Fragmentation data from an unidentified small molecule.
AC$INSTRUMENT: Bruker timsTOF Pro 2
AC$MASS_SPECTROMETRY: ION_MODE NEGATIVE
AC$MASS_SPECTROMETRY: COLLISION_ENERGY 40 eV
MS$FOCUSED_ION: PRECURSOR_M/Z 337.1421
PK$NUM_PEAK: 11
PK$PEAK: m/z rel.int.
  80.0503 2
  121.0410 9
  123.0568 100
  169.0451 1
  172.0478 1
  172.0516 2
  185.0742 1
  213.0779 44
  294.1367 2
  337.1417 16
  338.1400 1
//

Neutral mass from [M-H]-: 337.1421 + 1.0073 = 338.1494 Da.
Taking C17H18N6O2 from the 54 candidates at 10 ppm (+0.7 ppm error, RDBE 12).
The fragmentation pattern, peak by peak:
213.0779 C11H9N4O-, loss of C6H8N2O
123.0568 C6H7N2O-, loss of C11H10N4O
121.0410 C6H5N2O-, loss of C11H12N4O
Portions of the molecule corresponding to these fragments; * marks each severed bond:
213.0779 *C(=O)Nc1ccc(-n2nc(C)cc2C)nc1
123.0568 *c1cc(C(N)=O)cn1C
121.0410 *c1cc(C(N)=O)cn1C
Final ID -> Cc1cc(C)n(-c2ccc(NC(=O)c3cc(C(N)=O)cn3C)cn2)n1 | C17H18N6O2
